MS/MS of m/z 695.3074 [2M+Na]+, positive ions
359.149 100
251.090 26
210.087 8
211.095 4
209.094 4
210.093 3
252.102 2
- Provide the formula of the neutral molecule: C19H20N4O2
- Which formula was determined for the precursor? C38H40N8NaO4+
- Assigned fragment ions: 359.149 C19H20N4NaO2+; 251.090 C12H12N4NaO+
- Putative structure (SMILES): CCc1n[nH]c(-c2ccccc2NC(=O)COc2ccc(C)cc2)n1
- MS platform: Bruker timsTOF Pro 2
- Which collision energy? 60 eV
- CCS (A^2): 267.4
